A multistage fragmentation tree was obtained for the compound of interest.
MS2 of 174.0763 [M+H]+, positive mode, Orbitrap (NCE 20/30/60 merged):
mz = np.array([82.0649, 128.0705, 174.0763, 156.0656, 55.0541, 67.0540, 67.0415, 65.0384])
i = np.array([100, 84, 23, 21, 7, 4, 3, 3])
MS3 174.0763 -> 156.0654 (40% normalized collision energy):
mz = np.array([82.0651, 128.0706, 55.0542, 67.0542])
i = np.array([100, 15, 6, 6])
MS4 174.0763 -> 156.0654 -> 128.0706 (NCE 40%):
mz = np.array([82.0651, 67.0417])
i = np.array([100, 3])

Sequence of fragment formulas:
C7H12NO4+ -(H2O)-> C7H10NO3+ -(CO)-> C6H10NO2+
{"formula": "C7H11NO4", "smiles": "C1C(C(=O)O)CCC1(N)C(=O)O", "name": "trans-ACPD"}
